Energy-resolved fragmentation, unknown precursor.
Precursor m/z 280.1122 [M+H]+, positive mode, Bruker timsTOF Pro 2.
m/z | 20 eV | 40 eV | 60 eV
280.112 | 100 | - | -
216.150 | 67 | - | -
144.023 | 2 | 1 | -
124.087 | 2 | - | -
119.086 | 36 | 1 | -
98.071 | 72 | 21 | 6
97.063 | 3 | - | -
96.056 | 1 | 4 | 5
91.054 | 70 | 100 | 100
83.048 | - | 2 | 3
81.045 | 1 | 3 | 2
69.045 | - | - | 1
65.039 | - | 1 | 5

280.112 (C13H18N3O2S+) dominates at low energy and 91.054 (C7H7+) at high energy.
fragments: 119.086 C9H11+, 98.071 C4H8N3+, 91.054 C7H7+
formula: C13H17N3O2S
name: N-(1-methyl-1H-pyrazol-5-yl)-2-phenylpropane-1-sulfonamide
smiles: CC(CS(=O)(=O)Nc1ccnn1C)c1ccccc1
